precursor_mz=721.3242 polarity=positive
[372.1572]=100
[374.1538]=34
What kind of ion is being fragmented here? [2M+Na]+. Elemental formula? C17H24ClN5O. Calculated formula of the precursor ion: C34H48Cl2N10NaO2+. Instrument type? Bruker timsTOF Pro 2. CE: 20 eV. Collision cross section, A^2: 261.3.
